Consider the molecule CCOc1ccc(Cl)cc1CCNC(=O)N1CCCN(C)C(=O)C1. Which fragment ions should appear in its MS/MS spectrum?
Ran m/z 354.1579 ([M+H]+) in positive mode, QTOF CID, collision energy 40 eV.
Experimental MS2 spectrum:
101.108 <100> C5H13N2+ / 127.087 <32> C6H11N2O+ / 129.103 <93> C6H13N2O+
155.027 <28> C8H8ClO+ / 188.107 <7>
CCS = 172.6
